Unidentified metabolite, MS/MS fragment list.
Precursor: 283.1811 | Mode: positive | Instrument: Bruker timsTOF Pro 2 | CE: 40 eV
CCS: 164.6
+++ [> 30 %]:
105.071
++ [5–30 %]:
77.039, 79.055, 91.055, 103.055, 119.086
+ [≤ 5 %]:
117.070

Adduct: [M+H]+
Formula: C18H22N2O
Smiles: Cc1ccc(CNC(=O)NCCc2ccccc2C)cc1
